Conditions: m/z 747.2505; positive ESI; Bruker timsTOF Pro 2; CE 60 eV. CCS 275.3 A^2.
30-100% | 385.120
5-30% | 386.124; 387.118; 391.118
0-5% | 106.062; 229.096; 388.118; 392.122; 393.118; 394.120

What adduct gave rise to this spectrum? [2M+Na]+. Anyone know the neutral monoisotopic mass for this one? 362.1300. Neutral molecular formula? C18H22N2O4S.
